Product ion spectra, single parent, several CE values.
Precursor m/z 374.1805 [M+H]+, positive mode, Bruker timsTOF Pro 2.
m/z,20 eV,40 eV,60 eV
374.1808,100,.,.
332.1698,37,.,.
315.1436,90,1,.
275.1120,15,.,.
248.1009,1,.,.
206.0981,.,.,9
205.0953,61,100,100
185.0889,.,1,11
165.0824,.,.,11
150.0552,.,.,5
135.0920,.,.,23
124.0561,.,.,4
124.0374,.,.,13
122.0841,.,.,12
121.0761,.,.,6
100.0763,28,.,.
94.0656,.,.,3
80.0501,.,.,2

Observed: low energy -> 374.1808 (C16H23F3N5O2+) base peak; high energy -> 205.0953 (C9H12F3N2+) base peak.
Question: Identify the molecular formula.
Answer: C16H22F3N5O2
Question: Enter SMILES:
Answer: CC(=O)NC(C)(C)c1noc(C(C)c2c(C)nn(CC(F)(F)F)c2C)n1
